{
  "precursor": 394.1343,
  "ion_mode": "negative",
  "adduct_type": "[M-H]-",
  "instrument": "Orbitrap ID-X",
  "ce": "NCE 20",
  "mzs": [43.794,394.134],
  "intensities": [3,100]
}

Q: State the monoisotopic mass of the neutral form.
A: 395.1416
Q: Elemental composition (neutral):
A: C20H21N5O2S
